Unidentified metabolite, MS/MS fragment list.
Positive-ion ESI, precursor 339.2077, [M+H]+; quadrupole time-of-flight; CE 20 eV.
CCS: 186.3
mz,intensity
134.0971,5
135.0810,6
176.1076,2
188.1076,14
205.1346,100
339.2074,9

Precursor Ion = C21H27N2O2+
Formula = C21H26N2O2
Rdbe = 10
Groups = amide; alcohol; secondary amine; benzene ring
Smiles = C(CNC(C)(CO)c1ccccc1)C(=O)N1CCc2ccccc2C1
Name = 3-[(1-hydroxy-2-phenylpropan-2-yl)amino]-1-(1,2,3,4-tetrahydroisoquinolin-2-yl)propan-1-one
